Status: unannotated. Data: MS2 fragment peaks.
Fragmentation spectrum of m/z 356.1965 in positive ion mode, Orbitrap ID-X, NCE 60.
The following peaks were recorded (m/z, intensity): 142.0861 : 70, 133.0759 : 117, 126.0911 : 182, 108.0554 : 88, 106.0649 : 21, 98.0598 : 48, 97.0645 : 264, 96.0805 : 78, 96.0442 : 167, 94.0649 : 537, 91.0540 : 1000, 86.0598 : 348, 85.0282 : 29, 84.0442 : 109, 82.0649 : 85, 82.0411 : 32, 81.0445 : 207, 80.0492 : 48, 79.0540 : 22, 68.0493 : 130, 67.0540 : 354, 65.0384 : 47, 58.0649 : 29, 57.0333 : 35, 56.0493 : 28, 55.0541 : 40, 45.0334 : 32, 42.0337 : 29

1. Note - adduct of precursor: [M+H]+
2. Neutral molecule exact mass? 355.1896
3. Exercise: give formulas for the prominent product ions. 94.0649 C6H8N+; 91.0540 C7H7+; 67.0540 C5H7+
4. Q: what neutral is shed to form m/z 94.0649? C14H18N2O3
5. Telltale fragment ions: 91.0540 = benzyl/tropylium
6. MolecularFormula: C20H25N3O3
7. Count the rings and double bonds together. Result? 10
8. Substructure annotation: amide, methoxy, tertiary amine, benzene ring, pyridine, pyrrolidine
9. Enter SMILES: COC1CC(COc2cccnc2)N(CC(=O)NCc2ccccc2)C1
